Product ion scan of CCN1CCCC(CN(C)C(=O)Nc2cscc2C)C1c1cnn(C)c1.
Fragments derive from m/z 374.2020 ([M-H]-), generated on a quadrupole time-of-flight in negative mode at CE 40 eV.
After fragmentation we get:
0-5%: 92.050 [C6H6N-], 147.061 | 5-30%: 110.007 [C5H4NS-], 192.148, 374.201 [C19H28N5OS-] | 30-100%: 112.022 [C5H6NS-], 138.002 [C6H4NOS-]
Ion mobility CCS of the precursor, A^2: 189.3
